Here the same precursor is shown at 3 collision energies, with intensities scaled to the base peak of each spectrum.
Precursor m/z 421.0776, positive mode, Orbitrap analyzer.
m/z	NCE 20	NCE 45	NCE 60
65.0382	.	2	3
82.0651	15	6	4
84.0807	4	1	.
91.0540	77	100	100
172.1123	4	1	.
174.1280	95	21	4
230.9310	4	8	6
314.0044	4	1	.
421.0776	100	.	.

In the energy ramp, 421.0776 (C19H22IN2O+) starts as the base peak and 91.0540 (C7H7+) ends as it.
1. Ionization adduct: [M+H]+
2. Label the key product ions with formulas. 174.1280 C12H16N+, 91.0540 C7H7+, 82.0651 C5H8N+
3. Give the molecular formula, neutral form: C19H21IN2O
4. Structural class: Piperidines / Benzylpiperidines
5. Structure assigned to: 4-IBP
6. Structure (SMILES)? O=C(NC1CCN(Cc2ccccc2)CC1)c1ccc(I)cc1
